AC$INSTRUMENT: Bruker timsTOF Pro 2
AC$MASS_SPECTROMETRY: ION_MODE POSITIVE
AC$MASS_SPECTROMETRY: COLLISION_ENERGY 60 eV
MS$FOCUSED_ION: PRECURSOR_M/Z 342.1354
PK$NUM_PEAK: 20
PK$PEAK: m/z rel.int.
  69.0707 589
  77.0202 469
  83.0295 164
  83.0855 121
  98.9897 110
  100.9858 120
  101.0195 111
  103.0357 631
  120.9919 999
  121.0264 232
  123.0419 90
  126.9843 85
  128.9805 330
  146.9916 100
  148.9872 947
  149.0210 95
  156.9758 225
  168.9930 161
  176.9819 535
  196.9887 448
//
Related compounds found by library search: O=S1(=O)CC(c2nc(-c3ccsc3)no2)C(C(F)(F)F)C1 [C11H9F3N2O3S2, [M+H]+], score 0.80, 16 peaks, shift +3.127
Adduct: [M+H]+
What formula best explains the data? C14H22F3NO3S
Write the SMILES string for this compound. CC1(C)C(CNC(=O)C2CS(=O)(=O)CC2C(F)(F)F)C1(C)C
